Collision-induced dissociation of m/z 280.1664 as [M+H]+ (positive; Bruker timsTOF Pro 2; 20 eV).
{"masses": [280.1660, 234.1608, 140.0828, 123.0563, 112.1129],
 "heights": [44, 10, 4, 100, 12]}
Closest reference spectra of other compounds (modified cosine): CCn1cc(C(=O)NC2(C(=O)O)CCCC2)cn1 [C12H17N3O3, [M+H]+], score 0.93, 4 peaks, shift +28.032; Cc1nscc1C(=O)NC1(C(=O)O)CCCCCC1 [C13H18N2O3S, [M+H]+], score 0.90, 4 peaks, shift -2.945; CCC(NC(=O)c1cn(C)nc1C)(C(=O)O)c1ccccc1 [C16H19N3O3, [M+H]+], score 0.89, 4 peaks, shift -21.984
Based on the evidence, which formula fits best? C14H21N3O3
Annotated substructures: carboxylic acid, amide, pyrazole
Annotated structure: Cc1c(C(=O)NC2(C(=O)O)CCCCCC2)cnn1C
Name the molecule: 1-(1,5-dimethyl-1H-pyrazole-4-amido)cycloheptane-1-carboxylic acid
